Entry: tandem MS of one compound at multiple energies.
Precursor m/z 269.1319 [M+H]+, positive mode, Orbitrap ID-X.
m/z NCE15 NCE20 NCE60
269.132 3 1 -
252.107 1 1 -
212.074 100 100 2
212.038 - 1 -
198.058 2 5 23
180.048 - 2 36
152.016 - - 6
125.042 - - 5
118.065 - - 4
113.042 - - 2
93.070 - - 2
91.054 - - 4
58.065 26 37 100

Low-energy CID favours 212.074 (C10H14NO2S+), whereas high-energy CID favours 58.065 (C3H8N+).
Note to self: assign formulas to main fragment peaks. 212.074 C10H14NO2S+; 198.058 C9H12NO2S+; 180.048 C9H10NOS+; 58.065 C3H8N+
Elemental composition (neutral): C13H20N2O2S
Candidate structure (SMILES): COC(=O)c1c(N)sc2c1CC(C)(C)NC2(C)C
